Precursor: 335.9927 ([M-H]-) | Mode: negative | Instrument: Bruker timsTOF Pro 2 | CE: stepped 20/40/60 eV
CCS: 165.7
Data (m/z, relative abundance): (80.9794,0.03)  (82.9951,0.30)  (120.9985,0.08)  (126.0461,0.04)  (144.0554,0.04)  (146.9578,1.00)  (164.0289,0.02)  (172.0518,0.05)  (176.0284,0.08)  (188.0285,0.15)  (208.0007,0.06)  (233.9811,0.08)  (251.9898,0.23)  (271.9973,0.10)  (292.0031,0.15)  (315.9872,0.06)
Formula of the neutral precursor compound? C10H9F2N3O4S2
What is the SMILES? Cc1[nH]nc(C(F)F)c1NS(=O)(=O)c1csc(C(=O)O)c1
